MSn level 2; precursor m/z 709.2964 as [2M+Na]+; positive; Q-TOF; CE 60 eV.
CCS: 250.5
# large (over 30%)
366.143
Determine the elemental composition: C18H21N3O4. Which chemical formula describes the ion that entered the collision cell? C36H42N6NaO8+.
